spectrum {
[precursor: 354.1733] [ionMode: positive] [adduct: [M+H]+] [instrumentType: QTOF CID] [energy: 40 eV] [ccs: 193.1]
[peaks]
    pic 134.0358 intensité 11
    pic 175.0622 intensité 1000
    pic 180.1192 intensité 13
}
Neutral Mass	353.1652
Candidate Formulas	C19H20FN5O (+2.4 ppm), C11H21F6N5O (+2.8 ppm), C13H25ClFN5O3 (+8.6 ppm); 44 CHNOPSFCl formulas within 10 ppm
Formula	C19H20FN5O
Fragments	175.0622 C8H7N4O+
Name	3-(3-fluorophenyl)-3-methyl-N-{2-methyl-[1,2,4]triazolo[1,5-a]pyridin-6-yl}pyrrolidine-1-carboxamide
Smiles	Cc1nc2ccc(NC(=O)N3CCC(C)(c4cccc(F)c4)C3)cn2n1
